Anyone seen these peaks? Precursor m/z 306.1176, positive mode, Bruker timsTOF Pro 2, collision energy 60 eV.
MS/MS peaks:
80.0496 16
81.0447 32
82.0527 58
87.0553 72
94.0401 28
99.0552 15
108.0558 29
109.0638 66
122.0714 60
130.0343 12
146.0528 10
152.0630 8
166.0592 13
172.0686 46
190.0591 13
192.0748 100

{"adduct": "[M+H]+", "neutral_mass": "305.1100", "precursor_ion": "C11H15F3N5O2+", "fragments": "192.0748 C7H9F3N3+, 122.0714 C6H8N3+, 87.0553 C3H7N2O+", "formula": "C11H14F3N5O2", "rdbe": "6", "groups": "amide; aniline nitrogen; urea; pyrazole; trifluoromethyl", "smiles": "CC(Nc1ccn(CC(F)(F)F)n1)C(=O)N1CCNC1=O", "name": "1-(2-{[1-(2,2,2-trifluoroethyl)-1H-pyrazol-3-yl]amino}propanoyl)imidazolidin-2-one"}
